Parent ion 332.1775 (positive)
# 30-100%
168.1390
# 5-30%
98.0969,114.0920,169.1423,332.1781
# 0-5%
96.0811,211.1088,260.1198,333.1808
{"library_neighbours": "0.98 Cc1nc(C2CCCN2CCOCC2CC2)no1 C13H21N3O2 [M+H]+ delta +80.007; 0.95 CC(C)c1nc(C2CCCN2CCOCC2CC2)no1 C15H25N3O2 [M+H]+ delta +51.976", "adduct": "[M+H]+", "neutral_mass": "331.1696", "formula": "C18H22FN3O2", "fragments": "168.1390 C10H18NO+, 114.0920 C6H12NO+, 98.0969 C6H12N+", "rdbe": "9", "smiles": "Fc1ccc(-c2nnc(CN3CCC(OCC4CC4)CC3)o2)cc1", "instrument": "Bruker timsTOF Pro 2", "collision_energy": "20 eV", "ccs": "187.8"}
